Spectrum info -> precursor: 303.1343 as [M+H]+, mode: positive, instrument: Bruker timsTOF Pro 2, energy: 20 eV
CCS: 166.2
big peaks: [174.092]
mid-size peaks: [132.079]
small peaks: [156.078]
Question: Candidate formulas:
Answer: C16H24ClFS (-0.3 ppm), C16H18N2O4 (+1.2 ppm), C11H21F3N2O2S (-1.9 ppm); 41 CHNOPSFCl formulas within 10 ppm
Question: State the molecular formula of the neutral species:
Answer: C16H18N2O4
Question: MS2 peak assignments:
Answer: 174.092 C11H12NO+, 132.079 C9H10N+
Question: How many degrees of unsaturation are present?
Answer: 9
Question: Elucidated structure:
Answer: CC(=O)N1CCC(NC(=O)C2(C(=O)O)CC2)c2ccccc21
